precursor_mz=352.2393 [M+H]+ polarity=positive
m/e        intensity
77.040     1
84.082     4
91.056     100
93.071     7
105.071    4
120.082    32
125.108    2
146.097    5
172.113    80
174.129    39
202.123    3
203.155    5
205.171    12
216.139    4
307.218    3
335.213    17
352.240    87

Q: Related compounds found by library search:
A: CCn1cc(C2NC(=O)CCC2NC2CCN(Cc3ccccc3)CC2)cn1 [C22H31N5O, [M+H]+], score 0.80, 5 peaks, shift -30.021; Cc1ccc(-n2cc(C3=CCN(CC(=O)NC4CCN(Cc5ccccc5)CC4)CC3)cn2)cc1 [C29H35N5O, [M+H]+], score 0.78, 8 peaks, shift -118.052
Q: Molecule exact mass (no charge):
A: 351.2311
Q: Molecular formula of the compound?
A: C22H29N3O
Q: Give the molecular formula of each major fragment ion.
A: 335.213 C22H27N2O+, 174.129 C12H16N+, 172.113 C12H14N+, 120.082 C8H10N+, 91.056 C7H7+
Q: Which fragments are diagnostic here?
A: 91.056 = benzyl/tropylium; 84.082 = tetrahydropyridinium (piperidine type)
Q: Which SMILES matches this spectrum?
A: Cc1ccccc1C(N)C(=O)N(C)C1CCN(Cc2ccccc2)CC1
Q: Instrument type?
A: Bruker timsTOF Pro 2
Q: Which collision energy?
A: 20/40/60 eV combined
Q: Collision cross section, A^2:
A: 185.8
